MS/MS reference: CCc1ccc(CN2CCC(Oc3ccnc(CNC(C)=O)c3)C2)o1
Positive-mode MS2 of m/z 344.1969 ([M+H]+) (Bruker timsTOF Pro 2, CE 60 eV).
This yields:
77.0394 32 C6H5+
79.0550 83 C6H7+
81.0708 51 C6H9+
91.0551 37 C7H7+
94.0421 160
108.0450 204 C6H6NO+
109.0655 999 C7H9O+
125.0715 106 C6H9N2O+
Collision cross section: 183.1
